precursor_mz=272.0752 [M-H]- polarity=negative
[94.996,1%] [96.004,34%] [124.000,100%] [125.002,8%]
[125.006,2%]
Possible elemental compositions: C13H9F2N5 (-0.5 ppm), C15H15NO2S (+0.5 ppm), C10H18F3NS2 (-2.9 ppm), C8H12FN7OS (+6.1 ppm), C7H14ClF2N5O2 (+7.6 ppm); 29 CHNOPSFCl formulas within 10 ppm
Give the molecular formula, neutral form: C15H15NO2S
Annotated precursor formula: C15H14NO2S-
Substructure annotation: amide; phenol; thioether; benzene ring
SMILES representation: CNC(=O)c1ccc(CSc2ccccc2O)cc1
Instrument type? Bruker timsTOF Pro 2
Collision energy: 60 eV
CCS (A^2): 165.5
